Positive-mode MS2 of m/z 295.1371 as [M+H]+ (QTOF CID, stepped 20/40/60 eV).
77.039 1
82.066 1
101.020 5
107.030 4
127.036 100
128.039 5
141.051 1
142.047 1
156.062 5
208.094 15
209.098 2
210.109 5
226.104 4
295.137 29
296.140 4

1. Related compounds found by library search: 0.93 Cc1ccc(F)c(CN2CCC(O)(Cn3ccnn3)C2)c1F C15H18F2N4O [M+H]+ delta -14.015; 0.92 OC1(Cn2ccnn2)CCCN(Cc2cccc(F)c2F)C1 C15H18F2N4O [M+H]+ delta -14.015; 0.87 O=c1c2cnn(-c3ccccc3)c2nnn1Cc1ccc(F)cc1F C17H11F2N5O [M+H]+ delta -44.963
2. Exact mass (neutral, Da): 294.1292
3. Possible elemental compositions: C13H23FO4S (-1.0 ppm), C14H16F2N4O (+2.1 ppm), C9H19FN6O2S (+8.2 ppm); 25 CHNOPSFCl formulas within 10 ppm
4. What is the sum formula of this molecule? C14H16F2N4O
5. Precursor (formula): C14H17F2N4O+
6. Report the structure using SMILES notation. OC1(Cn2ccnn2)CCN(Cc2c(F)cccc2F)C1
